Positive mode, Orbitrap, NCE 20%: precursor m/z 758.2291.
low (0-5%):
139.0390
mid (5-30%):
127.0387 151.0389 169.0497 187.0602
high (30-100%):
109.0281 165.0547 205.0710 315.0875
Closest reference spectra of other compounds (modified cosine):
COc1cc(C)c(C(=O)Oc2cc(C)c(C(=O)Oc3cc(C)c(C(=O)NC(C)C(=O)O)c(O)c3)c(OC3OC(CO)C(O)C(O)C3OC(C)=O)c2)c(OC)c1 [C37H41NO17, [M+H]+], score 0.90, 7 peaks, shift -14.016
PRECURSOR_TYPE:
[M+H]+
Deduce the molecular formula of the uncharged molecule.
C36H39NO17
Deduce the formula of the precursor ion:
C36H40NO17+
Formula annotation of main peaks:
315.0875 C17H15O6+; 205.0710 C8H13O6+; 187.0602 C8H11O5+; 169.0497 C8H9O4+; 165.0547 C9H9O3+; 151.0389 C8H7O3+; 127.0387 C6H7O3+; 109.0281 C6H5O2+
Is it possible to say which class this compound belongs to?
Tannins / Hydrolyzable tannins
functional_groups:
carboxylic acid; ester; amide; phenol; alcohol; methoxy; glycoside
Annotation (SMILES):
COc1cc(C)c(C(=O)Oc2cc(C)c(C(=O)Oc3cc(C)c(C(=O)NC(C)C(=O)O)c(O)c3)c(OC3OC(CO)C(O)C(O)C3OC(C)=O)c2)c(O)c1
What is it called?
Amidepsine I
